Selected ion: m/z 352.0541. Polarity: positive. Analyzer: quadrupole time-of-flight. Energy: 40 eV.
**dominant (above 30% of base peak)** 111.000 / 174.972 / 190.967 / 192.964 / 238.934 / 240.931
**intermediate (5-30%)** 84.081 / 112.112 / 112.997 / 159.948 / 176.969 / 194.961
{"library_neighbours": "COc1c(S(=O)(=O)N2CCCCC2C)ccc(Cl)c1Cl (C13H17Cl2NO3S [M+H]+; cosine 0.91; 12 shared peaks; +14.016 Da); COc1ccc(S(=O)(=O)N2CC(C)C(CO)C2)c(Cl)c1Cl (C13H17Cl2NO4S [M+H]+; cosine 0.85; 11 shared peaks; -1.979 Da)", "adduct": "[M+H]+", "formula": "C14H19Cl2NO3S", "smiles": "C1CCN(S(=O)(=O)c2ccc(Cl)c(Cl)c2OC)C(CC)C1"}
